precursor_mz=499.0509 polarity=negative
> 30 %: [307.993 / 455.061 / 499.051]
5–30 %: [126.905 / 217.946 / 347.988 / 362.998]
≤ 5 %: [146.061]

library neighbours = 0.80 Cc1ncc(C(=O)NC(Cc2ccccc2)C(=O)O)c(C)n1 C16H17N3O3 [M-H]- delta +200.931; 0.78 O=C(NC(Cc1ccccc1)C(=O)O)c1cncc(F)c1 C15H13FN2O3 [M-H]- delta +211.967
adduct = [M-H]-
formula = C23H21IN2O3
diagnostic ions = 126.905 = iodide
groups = carboxylic acid, amide, secondary amine, benzene ring
smiles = O=C(O)c1cc(I)ccc1NC(=O)C(Cc1ccccc1)NCc1ccccc1
instrument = Orbitrap ID-X
collision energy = NCE 20
